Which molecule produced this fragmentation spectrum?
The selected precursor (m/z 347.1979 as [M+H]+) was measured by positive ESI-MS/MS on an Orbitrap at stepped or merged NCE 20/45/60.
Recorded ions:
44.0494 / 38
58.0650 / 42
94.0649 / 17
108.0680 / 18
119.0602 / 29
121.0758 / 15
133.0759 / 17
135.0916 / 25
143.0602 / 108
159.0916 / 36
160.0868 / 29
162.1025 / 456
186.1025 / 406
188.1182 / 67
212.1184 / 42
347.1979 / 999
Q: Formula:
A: C20H22N6
Q: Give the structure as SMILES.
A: Cc1nc2ccccc2nc1N1CCN(c2ccc(C3CC3)nn2)CC1
